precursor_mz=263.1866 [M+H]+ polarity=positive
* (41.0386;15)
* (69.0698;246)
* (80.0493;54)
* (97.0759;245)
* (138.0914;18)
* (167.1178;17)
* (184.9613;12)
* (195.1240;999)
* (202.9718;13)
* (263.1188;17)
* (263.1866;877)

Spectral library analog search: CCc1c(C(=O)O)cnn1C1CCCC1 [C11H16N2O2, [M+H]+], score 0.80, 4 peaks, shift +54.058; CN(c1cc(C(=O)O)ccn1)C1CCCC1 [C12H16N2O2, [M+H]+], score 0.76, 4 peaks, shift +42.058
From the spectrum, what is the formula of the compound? C14H22N4O
Annotated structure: CC1CC(n2nnc3c2CN(C(=O)C(C)C)CC3)C1
Instrument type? Orbitrap ID-X
Energy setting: 20% (normalized)
